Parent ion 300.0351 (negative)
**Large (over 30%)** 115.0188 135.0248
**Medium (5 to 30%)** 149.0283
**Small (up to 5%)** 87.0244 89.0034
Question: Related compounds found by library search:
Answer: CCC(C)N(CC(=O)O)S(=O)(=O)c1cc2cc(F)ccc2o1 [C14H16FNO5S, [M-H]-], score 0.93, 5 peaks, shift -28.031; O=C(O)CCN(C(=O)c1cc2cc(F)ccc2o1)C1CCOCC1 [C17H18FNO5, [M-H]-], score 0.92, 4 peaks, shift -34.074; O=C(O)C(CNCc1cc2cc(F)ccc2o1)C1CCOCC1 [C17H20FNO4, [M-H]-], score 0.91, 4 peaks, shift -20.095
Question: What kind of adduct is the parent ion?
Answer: [M-H]-
Question: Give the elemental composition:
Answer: C12H12FNO5S
Question: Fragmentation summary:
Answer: 135.0248 C8H4FO-, 115.0188 C8H3O-, 87.0244 C7H3-
Question: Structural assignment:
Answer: CC(C(=O)O)N(C)S(=O)(=O)c1cc2cc(F)ccc2o1
Question: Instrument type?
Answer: Bruker timsTOF Pro 2
Question: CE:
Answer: 60 eV
Question: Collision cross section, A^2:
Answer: 164.3
